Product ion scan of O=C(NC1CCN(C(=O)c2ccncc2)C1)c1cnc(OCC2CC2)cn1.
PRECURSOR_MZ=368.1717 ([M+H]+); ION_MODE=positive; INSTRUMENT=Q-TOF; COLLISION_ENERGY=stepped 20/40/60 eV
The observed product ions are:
70.0657 [4] [C4H8N+] | 78.0344 [16] [C5H4N+] | 80.0498 [3] [C5H6N+] | 95.0245 [27] [C4H3N2O+] | 106.0292 [48] [C6H4NO+] |
123.0193 [28] [C5H3N2O2+] | 163.0618 [4] | 175.0871 [16] [C10H11N2O+] | 177.0664 [21] [C9H9N2O2+] | 192.1033 [13] |
217.1090 [3] [C11H13N4O+] | 314.1255 [60] [C15H16N5O3+] | 368.1724 [100] [C19H22N5O3+]
CCS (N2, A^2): 201.8
